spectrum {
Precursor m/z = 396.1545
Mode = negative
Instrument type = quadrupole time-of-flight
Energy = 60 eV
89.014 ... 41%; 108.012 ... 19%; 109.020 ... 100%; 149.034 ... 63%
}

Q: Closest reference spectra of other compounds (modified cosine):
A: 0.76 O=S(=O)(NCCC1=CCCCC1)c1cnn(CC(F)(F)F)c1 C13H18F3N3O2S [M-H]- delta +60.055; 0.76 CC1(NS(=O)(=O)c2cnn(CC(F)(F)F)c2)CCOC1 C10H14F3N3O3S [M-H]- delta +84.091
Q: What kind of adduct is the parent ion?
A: [M+HCOO]-
Q: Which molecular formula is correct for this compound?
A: C18H20F3N3O
Q: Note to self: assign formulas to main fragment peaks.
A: 149.034 C5H4F3N2-; 109.020 C5H2FN2-; 89.014 C5HN2-
Q: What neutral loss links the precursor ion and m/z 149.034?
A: C14H17NO3
Q: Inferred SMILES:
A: c1(C2(CNC(=O)c3cnn(CC(F)(F)F)c3)CCCC2)ccccc1
